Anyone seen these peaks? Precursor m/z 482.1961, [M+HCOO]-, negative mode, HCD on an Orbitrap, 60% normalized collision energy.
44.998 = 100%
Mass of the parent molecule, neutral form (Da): 437.1976. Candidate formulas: C22H24FN7O2 (+0.8 ppm), C14H25F6N7O2 (+1.2 ppm), C17H24F5N7O (+3.8 ppm), C16H35Cl2F2N5S (+4.7 ppm); 73 CHNOPSFCl formulas within 5 ppm. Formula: C22H24FN7O2. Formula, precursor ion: C23H25FN7O4-. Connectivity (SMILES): CN1CC(C(=O)N2CCCN(c3ccc4nnc(-c5cccc(F)c5)n4n3)CC2)CC1=O.
